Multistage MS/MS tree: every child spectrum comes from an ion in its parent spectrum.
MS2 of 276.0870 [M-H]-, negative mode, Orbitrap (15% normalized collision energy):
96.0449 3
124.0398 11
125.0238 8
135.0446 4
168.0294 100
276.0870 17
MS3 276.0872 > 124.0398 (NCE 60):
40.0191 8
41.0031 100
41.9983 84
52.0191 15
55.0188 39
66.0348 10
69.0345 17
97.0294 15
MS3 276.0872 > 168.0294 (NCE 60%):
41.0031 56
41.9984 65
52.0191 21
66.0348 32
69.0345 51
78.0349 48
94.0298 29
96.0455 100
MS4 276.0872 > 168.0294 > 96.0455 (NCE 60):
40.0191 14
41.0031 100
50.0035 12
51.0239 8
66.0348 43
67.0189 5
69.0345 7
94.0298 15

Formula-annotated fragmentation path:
C14H14NO5- -(C8H8O3)-> C6H6NO2-
C14H14NO5- -(C7H8O)-> C7H6NO4- -(C2O3)-> C5H6NO-
formula: C14H15NO5
smiles: O=C1CCC(C(=O)O)N(C(=O)OCc2ccccc2)C1
